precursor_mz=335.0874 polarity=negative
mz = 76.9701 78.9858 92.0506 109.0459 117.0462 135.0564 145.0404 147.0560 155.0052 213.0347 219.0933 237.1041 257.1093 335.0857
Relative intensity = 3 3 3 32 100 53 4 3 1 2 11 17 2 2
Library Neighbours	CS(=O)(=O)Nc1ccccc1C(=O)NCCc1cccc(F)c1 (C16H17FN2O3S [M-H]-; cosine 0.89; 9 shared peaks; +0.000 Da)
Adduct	[M-H]-
Formula	C16H17FN2O3S
Smiles	CS(=O)(=O)Nc1ccccc1C(=O)NCCc1ccccc1F
Instrument	Bruker timsTOF Pro 2
Collision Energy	40 eV
Ccs	174.1
